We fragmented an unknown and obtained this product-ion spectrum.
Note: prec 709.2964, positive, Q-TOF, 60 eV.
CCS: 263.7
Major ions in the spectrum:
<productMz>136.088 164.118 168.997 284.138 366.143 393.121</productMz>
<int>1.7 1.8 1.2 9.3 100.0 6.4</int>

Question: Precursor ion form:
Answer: [2M+Na]+
Question: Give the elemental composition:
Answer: C18H21N3O4
Question: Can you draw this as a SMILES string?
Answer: c1(C)[nH]ccc1C(=O)NC1CCN(c2cc(OC)cc(OC)c2)C1=O
